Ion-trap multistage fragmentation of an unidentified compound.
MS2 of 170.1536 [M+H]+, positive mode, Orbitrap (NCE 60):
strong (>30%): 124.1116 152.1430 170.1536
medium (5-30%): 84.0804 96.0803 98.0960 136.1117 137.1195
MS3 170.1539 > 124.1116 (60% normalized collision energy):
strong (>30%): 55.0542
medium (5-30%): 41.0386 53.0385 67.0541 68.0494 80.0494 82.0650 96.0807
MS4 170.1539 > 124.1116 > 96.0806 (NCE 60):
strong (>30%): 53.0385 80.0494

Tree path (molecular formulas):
C10H20NO+ -(C2H6O)-> C8H14N+ -(C2H4)-> C6H10N+
- Which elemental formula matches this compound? C10H19NO
- How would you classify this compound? Lupin alkaloids
- NP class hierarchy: Alkaloids > Lysine alkaloids
- Structure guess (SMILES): OCC1CCCN2CCCCC12
- Compound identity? Lupinine
